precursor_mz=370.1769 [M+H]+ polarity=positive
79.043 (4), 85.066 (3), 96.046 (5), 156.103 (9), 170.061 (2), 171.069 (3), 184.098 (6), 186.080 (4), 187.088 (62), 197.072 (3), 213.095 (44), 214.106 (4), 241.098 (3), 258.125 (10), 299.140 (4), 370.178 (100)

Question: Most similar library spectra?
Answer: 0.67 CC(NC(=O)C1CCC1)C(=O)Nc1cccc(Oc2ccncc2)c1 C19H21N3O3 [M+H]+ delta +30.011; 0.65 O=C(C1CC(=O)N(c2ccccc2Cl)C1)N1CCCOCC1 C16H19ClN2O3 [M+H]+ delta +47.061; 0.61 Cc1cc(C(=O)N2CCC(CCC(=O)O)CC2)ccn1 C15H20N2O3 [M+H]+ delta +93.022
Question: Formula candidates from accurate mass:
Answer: C11H25FN7O4P (+1.8 ppm), C20H23N3O4 (+2.1 ppm), C12H24F5N3O4 (+2.5 ppm), C15H32ClN3OS2 (+5.7 ppm); 66 CHNOPSFCl formulas within 10 ppm
Question: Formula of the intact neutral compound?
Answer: C20H23N3O4
Question: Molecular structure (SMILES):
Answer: CC(NC(=O)C1CCOCC1)C(=O)Nc1ccc(Oc2ccncc2)cc1
Question: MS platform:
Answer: Bruker timsTOF Pro 2
Question: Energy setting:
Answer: 20/40/60 eV combined
Question: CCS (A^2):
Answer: 204.5
